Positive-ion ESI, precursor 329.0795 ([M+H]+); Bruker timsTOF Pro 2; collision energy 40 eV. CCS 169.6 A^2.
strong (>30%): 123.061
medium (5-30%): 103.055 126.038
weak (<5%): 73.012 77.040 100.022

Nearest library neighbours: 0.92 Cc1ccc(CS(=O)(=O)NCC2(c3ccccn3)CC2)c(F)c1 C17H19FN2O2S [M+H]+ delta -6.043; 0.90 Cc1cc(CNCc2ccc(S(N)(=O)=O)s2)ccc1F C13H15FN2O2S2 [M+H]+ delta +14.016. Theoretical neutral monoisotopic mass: 328.0715. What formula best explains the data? C14H17FN2O2S2. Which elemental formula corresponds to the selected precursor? C14H18FN2O2S2+. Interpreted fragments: 123.061 C8H8F+. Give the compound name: 1-(2-fluoro-4-methylphenyl)-N-[1-(4-methyl-1,3-thiazol-2-yl)ethyl]methanesulfonamide. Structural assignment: Cc1ccc(CS(=O)(=O)NC(C)c2nc(C)cs2)c(F)c1.
